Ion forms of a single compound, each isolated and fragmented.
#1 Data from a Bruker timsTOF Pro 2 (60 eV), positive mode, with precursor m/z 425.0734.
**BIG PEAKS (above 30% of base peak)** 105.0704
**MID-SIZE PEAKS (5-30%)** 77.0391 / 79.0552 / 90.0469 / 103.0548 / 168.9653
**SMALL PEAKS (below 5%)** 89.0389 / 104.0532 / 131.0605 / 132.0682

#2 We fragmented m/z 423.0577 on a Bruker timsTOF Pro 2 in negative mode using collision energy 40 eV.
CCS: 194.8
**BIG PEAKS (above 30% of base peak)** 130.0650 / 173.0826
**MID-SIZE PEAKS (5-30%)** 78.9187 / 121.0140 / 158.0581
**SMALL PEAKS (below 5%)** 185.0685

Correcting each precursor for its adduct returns 424.0661 from 425.0734 as [M+H]+; 424.0650 from 423.0577 as [M-H]-.
- Write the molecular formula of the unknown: C19H17BrN6O
- Peak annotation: from the [M+H]+ precursor, 168.9653 C7H6Br+, 105.0704 C8H9+, 90.0469 C7H6+, 79.0552 C6H7+, 77.0391 C6H5+
- What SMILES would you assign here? c1cc(Cc2nnn(Cc3nc(Cc4cccc(Br)c4)no3)n2)ccc1C
- Common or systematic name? 2-({3-[(3-bromophenyl)methyl]-1,2,4-oxadiazol-5-yl}methyl)-5-[(4-methylphenyl)methyl]-2H-1,2,3,4-tetrazole
